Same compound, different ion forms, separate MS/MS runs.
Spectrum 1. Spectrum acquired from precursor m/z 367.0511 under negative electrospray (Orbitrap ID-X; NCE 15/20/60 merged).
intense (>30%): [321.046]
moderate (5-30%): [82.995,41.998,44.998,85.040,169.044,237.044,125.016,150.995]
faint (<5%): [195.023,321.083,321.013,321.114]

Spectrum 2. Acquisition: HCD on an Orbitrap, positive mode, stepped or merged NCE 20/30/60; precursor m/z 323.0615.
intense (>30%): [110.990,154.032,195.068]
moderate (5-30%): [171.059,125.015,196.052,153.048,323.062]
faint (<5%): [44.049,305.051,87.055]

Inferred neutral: 322.0529 from 367.0511 as [M+HCOO]-, 322.0542 from 323.0615 as [M+H]+
{"formula": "C15H15ClN2O2S", "fragments": "from the [M+H]+ precursor, 195.068 C10H12ClN2+; 171.059 C7H11N2OS+; 154.032 C7H8NOS+; 125.015 C7H6Cl+; 110.990 C5H3OS+", "smiles": "O=C(Cc1ccc(Cl)cc1)NCCNC(=O)c1cccs1"}
